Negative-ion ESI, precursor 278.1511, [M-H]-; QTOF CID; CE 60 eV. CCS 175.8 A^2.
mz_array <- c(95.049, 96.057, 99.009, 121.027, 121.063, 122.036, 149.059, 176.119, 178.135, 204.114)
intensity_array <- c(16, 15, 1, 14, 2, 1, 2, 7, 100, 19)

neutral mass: 279.1583
precursor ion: C14H20N3O3-
fragments: 204.114 C11H14N3O-, 178.135 C10H16N3-, 96.057 C4H6N3-
neutral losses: C3H6O2 (C3H6O2 (methyl acetate or propionic acid)) to 204.114
formula: C14H21N3O3
rdbe: 6
groups: carboxylic acid; amide; pyrazole
smiles: O=C(O)CCC(=O)Nc1cc(CC2CCCCC2)n[nH]1
